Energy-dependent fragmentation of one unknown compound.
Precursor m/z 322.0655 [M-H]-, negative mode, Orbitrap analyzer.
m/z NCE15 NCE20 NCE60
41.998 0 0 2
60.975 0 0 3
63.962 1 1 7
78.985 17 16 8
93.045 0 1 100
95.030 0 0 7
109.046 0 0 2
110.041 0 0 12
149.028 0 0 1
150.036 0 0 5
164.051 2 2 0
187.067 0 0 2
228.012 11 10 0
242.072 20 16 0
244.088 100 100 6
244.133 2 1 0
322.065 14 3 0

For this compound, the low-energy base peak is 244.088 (C13H11FN3O-) and the high-energy base peak is 93.045 (C5H5N2-).
- Assign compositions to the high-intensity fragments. 244.088 C13H11FN3O-; 242.072 C13H9FN3O-; 110.041 C6H5FN-; 93.045 C5H5N2-; 78.985 CH3O2S-
- Identify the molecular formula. C14H14FN3O3S
- What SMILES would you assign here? CS(=O)(=O)N(CC(=O)Nc1cccnc1)c1cccc(F)c1
